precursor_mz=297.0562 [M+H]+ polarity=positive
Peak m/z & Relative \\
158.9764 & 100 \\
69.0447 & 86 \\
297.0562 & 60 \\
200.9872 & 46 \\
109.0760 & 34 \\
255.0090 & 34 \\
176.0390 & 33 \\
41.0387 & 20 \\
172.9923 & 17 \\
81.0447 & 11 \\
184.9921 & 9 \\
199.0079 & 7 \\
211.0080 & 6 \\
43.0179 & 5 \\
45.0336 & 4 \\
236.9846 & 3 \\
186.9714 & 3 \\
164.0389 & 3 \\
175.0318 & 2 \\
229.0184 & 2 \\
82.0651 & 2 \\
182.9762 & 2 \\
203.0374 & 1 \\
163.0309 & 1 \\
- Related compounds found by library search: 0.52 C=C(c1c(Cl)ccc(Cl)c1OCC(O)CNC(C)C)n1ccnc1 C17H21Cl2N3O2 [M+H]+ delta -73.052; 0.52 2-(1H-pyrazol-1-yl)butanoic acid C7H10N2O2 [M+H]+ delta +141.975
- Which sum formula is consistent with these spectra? C14H14Cl2N2O
- What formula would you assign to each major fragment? 255.0090 C11H9Cl2N2O+, 200.9872 C9H7Cl2O+, 176.0390 C11H9Cl+, 172.9923 C8H7Cl2+, 158.9764 C7H5Cl2+, 109.0760 C6H9N2+, 69.0447 C3H5N2+, 41.0387 C3H5+
- Natural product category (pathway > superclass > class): Alkaloids; Histidine alkaloids; Imidazole alkaloids
- Substructure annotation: benzene ring; imidazole; aryl chloride
- Which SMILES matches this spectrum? C=CCOC(Cn1ccnc1)c1ccc(Cl)cc1Cl
- Which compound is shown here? Enilconazole
- Which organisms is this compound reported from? Ganoderma lucidum
- Instrument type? Orbitrap ID-X
- Collision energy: 30% (normalized)
